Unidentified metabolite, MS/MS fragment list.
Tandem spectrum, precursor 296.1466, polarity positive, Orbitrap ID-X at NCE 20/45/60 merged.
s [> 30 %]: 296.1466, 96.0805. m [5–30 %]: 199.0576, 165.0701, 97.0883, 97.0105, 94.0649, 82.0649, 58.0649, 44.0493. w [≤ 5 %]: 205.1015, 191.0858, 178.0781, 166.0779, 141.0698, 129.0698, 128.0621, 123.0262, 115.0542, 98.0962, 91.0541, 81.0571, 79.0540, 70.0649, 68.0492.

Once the [M+H]+ adduct is accounted for, M = 296.1466 - 1.0073 = 295.1393 Da.
Within 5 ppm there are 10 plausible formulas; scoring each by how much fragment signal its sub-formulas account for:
C11H17N7O3 +0.1 ppm, 88%
C19H21NS -0.5 ppm, 100%
C9H19F2N7S +0.9 ppm, 95%
C16H19F2NO2 +3.2 ppm, 83%
C16H22FNOS -4.4 ppm, 88%
Preferred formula C19H21NS -- -0.5 ppm, RDBE 10, strongest fragment support.
Breaking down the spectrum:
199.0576 C13H11S+, loss of C6H11N
165.0701 C13H9+, loss of C6H13NS
97.0883 C6H11N+, loss of C13H11S
97.0105 C5H5S+, loss of C14H17N
96.0805 C6H10N+, loss of C13H12S
94.0649 C6H8N+, loss of C13H14S
82.0649 C5H8N+, loss of C14H14S
58.0649 C3H8N+, loss of C16H14S
44.0493 C2H6N+, loss of C17H16S
Which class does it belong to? Organoheterocyclic compounds / Cycloheptathiophenes
Output: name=Pizotifen; formula=C19H21NS; smiles=CN1CCC(=C2c3ccccc3CCc3sccc32)CC1
